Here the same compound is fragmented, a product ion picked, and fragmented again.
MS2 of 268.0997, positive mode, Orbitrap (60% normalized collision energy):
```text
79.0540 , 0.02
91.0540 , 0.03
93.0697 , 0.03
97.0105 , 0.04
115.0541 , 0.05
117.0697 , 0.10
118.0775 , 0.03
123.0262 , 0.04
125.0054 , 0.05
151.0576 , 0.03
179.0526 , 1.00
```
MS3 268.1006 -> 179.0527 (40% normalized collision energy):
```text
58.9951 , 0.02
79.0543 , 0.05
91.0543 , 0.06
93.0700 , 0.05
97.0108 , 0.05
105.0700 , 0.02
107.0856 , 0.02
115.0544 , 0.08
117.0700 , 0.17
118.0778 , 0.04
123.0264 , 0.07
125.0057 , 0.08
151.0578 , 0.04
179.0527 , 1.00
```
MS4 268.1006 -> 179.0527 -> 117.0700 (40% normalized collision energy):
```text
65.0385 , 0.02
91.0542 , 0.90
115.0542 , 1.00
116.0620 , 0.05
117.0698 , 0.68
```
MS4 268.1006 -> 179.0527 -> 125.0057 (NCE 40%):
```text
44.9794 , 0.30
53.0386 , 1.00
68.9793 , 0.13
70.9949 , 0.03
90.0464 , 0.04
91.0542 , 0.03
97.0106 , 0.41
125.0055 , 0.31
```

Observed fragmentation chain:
C13H18NO3S+ -(C3H7NO2)-> C10H11OS+ -(CH2OS)-> C9H9+
C13H18NO3S+ -(C3H7NO2)-> C10H11OS+ -(C4H6)-> C6H5OS+
Adduct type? [M+H]+. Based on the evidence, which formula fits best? C13H17NO3S. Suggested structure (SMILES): O=C(O)CCNC(=O)c1cc2c(s1)CCCCC2.
